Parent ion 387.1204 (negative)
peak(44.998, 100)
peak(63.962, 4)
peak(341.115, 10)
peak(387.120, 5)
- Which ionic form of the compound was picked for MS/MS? [M+HCOO]-
- What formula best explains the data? C13H21F3N2O3S
- What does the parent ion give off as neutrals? CH2O2 (formic acid from the adduct) to 341.115
- Structure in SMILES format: CC(C)NC(=O)CN1CC2C(C(F)(F)F)(CCCS2(=O)=O)C1
- Instrument: Orbitrap ID-X
- CE: stepped or merged NCE 15/20/60
